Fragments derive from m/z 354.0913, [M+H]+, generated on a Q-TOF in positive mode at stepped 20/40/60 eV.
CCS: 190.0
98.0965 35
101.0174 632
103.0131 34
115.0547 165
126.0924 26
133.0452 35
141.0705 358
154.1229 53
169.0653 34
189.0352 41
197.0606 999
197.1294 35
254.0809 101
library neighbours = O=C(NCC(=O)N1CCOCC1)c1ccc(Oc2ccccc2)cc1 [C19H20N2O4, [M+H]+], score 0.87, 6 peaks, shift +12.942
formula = C18H15N3O3S
fragments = 197.0606 C13H9O2+; 141.0705 C11H9+; 101.0174 C3H5N2S+
rdbe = 13
groups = amide, benzene ring, thiazole
smiles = N(C(=O)CNC(=O)c1ccc(Oc2ccccc2)cc1)c1nccs1
